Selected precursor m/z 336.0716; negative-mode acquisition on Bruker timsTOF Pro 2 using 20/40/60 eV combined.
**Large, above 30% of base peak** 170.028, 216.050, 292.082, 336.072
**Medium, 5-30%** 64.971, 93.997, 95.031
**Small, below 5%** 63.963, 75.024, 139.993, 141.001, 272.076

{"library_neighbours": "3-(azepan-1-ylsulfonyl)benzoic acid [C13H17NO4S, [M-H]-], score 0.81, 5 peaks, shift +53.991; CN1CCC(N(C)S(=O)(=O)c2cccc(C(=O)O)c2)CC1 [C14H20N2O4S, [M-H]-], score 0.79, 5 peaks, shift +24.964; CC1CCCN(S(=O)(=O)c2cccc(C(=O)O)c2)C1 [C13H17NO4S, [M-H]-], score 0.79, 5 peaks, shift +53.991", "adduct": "[M-H]-", "formula": "C16H16FNO4S", "smiles": "CC(c1ccccc1F)N(C)S(=O)(=O)c1cccc(C(=O)O)c1"}
